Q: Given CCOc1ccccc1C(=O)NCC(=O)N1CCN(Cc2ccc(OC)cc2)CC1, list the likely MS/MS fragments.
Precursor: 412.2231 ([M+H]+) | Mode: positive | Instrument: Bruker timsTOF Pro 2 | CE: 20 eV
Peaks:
> 412.2239 [0.30] (C23H30N3O4+)
> 326.1384 [0.09]
> 207.1497 [0.32] (C12H19N2O+)
> 206.0817 [0.18] (C11H12NO3+)
> 149.0601 [0.04] (C9H9O2+)
> 121.0654 [1.00] (C8H9O+)
